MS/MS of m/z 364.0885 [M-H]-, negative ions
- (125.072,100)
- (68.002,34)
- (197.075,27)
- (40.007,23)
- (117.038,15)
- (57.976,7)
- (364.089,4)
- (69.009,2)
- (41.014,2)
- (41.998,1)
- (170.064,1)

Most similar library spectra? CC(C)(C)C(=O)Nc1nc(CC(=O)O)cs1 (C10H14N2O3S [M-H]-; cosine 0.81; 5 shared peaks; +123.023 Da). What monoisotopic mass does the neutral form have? 365.0965. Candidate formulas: C9H15F4N5O6 (-0.2 ppm), C17H20ClN3O2S (-1.9 ppm), C19H21Cl2NO2 (+2.3 ppm), C12H22F3NO4S2 (+4.2 ppm); 58 CHNOPSFCl formulas within 5 ppm. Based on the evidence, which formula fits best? C17H20ClN3O2S. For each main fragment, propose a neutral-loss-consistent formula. 197.075 C9H13N2OS-. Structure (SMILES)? Cc1ccc(NC(=O)Cc2csc(NC(=O)C(C)(C)C)n2)cc1Cl. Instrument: Orbitrap ID-X, MSn scans merged into one pseudo-MS2. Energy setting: stepped or merged NCE 20/30/40/60.
